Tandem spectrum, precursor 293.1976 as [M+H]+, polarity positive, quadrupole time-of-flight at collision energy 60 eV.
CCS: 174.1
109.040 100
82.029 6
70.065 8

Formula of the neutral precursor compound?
C15H24N4O2
Fragmentation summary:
109.040 C5H5N2O+, 82.029 C4H4NO+, 70.065 C4H8N+
2D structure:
Cc1c(C(=O)N2CCCC2C(N)=O)cnn1CCC(C)C
